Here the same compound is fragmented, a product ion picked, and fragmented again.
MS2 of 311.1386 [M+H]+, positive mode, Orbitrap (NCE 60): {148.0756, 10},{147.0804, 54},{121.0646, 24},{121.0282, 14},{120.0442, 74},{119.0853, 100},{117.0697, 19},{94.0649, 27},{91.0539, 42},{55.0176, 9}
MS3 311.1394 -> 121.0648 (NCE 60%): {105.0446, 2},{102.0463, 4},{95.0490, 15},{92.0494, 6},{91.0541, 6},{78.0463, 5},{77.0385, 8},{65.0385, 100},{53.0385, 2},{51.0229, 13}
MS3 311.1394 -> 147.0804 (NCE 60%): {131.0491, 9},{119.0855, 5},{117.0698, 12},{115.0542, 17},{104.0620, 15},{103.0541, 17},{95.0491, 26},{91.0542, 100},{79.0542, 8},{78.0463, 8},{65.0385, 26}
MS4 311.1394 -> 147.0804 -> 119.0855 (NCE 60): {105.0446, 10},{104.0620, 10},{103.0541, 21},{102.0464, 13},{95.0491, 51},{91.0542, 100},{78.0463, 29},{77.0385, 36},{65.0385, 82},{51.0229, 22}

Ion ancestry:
C18H19N2O3+ -(C10H10N2O2)-> C8H9O+
C18H19N2O3+ -(C8H8N2O2)-> C10H11O+ -(CO)-> C9H11+
Write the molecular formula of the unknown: C18H18N2O3. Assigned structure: Cc1ccc2c(c1)CCC(C(=O)Nc1ccc(C(N)=O)cc1)O2.
